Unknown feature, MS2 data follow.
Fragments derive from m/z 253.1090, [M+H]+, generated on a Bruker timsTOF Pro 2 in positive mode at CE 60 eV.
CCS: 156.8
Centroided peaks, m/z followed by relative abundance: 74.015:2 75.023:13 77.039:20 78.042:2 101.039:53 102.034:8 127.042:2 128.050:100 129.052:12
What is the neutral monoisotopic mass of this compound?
252.1011
What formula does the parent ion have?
C14H13N4O+
Q: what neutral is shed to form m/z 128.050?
C5H7N3O
Are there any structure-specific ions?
77.039 = phenyl
Which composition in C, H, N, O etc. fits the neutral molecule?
C14H12N4O
Putative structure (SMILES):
Cn1ccc(NC(=O)c2ccc3ccccc3n2)n1
